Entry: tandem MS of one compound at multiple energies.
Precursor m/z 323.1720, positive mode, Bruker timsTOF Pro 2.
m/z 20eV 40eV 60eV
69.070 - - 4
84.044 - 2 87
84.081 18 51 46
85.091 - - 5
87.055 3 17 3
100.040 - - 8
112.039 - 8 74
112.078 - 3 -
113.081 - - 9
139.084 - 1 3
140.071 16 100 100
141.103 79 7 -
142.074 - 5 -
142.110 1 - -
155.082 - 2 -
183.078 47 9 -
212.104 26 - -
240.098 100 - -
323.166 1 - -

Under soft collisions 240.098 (C10H14N3O4+) leads; under hard collisions 140.071 (C7H10NO2+) leads.
Q: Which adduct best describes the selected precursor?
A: [M+H]+
Q: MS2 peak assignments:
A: 240.098 C10H14N3O4+, 212.104 C9H14N3O3+, 183.078 C8H11N2O3+, 141.103 C7H13N2O+, 140.071 C7H10NO2+, 112.039 C5H6NO2+, 87.055 C3H7N2O+, 84.081 C5H10N+
Q: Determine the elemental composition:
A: C15H22N4O4
Q: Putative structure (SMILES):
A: O=C1CN(C(=O)NCCCN2C(=O)CCC2=O)CN1CC1CC1
